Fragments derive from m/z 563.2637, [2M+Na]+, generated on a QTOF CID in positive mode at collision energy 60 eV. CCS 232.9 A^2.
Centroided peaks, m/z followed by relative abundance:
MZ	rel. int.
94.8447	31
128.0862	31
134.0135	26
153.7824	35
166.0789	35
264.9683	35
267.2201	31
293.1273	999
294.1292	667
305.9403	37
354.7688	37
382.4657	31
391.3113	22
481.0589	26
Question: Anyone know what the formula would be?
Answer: C16H18N2O2
Question: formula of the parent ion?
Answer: C32H36N4NaO4+
Question: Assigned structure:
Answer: CC1(CNC(=O)c2ccc3ncccc3c2)CCCO1
